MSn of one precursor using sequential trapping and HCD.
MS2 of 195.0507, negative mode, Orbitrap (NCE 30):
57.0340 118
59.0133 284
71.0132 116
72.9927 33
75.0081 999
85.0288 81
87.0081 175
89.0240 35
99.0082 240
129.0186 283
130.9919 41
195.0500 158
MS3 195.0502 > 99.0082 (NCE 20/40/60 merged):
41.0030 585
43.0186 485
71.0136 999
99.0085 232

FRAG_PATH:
C6H11O7- -(C2H8O4)-> C4H3O3-
adduct	[M-H]-
formula	C6H12O7
np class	Carbohydrates / Saccharides / Monosaccharides
smiles	O=C(O)C(O)C(O)C(O)C(O)CO
name	gluconic acid
reported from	Escherichia coli, Arabidopsis thaliana, Vicia faba, Penicillium expansum, among others
